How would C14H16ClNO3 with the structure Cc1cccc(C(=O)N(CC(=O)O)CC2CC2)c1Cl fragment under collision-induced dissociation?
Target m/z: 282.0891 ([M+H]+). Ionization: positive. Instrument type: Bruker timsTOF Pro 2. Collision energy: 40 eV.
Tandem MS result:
       m/z height [%]
---------------------
    89.039          7
    99.000          3
   125.016         63
   153.011        100
